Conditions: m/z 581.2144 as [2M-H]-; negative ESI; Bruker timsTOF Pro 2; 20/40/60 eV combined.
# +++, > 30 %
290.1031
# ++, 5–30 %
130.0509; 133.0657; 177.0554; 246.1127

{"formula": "C15H17NO5", "fragments": "290.1031 C15H16NO5-, 246.1127 C14H16NO3-, 177.0554 C10H9O3-, 133.0657 C9H9O-, 130.0509 C5H8NO3-", "rdbe": "8", "smiles": "C(=O)(C1CCOc2ccccc21)N1CCOCC1C(=O)O", "name": "4-(3,4-dihydro-2H-1-benzopyran-4-carbonyl)morpholine-3-carboxylic acid"}
